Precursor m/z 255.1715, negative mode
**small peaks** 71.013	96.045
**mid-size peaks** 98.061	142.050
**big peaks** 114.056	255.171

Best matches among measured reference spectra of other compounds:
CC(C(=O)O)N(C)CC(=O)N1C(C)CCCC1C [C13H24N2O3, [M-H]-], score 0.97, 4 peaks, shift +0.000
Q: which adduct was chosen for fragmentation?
[M-H]-
exact_mass_neutral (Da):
256.1787
Molecular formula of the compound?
C13H24N2O3
Ion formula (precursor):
C13H23N2O3-
Peak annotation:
142.050 C6H8NO3-; 114.056 C5H8NO2-; 98.061 C5H8NO-
Inferred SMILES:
CCC1CCCCN1C(=O)CN(C)C(C)C(=O)O
MS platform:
Bruker timsTOF Pro 2
Energy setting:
20/40/60 eV combined
Collision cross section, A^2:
173.6
